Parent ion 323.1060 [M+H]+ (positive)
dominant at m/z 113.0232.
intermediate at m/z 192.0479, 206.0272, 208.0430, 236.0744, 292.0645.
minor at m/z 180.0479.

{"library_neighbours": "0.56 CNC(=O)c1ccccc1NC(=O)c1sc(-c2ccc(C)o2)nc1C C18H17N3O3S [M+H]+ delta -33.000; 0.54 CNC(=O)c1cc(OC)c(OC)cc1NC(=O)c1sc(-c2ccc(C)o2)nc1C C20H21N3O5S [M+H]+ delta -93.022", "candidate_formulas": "C15H18N2O4S (0.0 ppm), C15H24ClFS2 (-1.5 ppm), C11H21ClF2O6 (-2.3 ppm); 36 CHNOPSFCl formulas within 5 ppm", "formula": "C15H18N2O4S", "fragments": "292.0645 C14H14NO4S+, 206.0272 C10H8NO2S+, 113.0232 C5H5O3+", "neutral_losses": "CH5N (methylamine) to 292.0645", "smiles": "C1CCc2c(sc(NC(=O)C3=COCCO3)c2C(=O)NC)C1", "instrument": "Orbitrap ID-X", "collision_energy": "NCE 60"}
